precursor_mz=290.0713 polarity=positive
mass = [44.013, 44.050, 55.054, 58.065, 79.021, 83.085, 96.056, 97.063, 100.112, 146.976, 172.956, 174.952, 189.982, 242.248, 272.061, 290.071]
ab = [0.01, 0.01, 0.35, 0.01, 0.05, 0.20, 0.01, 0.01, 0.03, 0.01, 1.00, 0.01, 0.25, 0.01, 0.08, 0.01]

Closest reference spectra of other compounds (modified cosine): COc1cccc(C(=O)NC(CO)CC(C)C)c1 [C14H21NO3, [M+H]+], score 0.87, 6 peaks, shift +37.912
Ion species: [M+H]+
Formula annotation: C13H17Cl2NO2
Which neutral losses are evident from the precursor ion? H2O (water) to 272.061
What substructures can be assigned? amide, alcohol, benzene ring, aryl chloride
Structure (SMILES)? CC(C)CC(CO)NC(=O)c1cc(Cl)cc(Cl)c1
MS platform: Orbitrap ID-X
Collision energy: NCE 30
